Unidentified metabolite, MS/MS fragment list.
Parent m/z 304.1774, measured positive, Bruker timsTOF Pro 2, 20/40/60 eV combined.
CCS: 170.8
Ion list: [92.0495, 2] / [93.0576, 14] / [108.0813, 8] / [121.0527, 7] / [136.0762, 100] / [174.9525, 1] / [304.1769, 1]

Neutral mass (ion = [M+H]+): 304.1774 - 1.0073 = 303.1701 Da.
Q: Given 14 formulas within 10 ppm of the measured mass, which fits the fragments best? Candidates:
C12H22FN5O3 -1.8 ppm, 99%
C15H21N5O2 +2.0 ppm, 99%
C13H26N3O3P -3.5 ppm, 99%
C10H22ClN9 +4.8 ppm, 99%
C10H19F2N9 -10.0 ppm, 99%
Fragment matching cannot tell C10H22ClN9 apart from C15H21N5O2; the correct formula is C15H21N5O2 (+2.0 ppm, RDBE 8).
Main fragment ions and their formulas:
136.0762 C8H10NO+, loss of C7H12N4O
121.0527 C5H5N4+, loss of C10H17NO2
108.0813 C7H10N+, loss of C8H12N4O2
93.0576 C6H7N+, loss of C9H15N4O2
Formula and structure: C15H21N5O2; CCc1c(C(=O)N2CC(OC)C(c3c[nH]nn3)C2)ccn1C
